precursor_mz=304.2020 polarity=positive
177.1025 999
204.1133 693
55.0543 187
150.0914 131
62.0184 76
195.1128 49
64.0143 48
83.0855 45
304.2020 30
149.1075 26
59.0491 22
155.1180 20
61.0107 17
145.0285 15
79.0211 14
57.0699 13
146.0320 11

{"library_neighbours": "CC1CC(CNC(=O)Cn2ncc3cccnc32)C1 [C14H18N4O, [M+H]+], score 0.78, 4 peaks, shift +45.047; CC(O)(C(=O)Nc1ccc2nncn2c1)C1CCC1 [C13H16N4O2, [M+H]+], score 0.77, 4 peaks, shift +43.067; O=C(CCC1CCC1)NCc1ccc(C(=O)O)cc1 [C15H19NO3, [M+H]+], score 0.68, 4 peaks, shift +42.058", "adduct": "[M+H-H2O]+", "neutral_mass": "321.2052", "formula": "C17H27N3O3", "fragments": "204.1133 C11H14N3O+; 177.1025 C10H13N2O+; 55.0543 C4H7+", "smiles": "CCC(C)C(CO)NC(=O)Cn1nc2c(cc1=O)CCCCC2", "instrument": "Orbitrap ID-X", "collision_energy": "NCE 45%"}
